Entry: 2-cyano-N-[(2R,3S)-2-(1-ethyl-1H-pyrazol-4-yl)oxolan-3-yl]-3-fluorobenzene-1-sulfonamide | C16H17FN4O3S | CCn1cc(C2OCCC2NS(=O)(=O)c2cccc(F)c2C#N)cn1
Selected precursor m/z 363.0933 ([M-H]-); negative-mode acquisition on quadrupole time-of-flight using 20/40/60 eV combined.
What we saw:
(363.0940,100)
(299.1323,41)
(135.0371,33)
(120.0262,16)
(95.0620,7)
(115.0312,3)
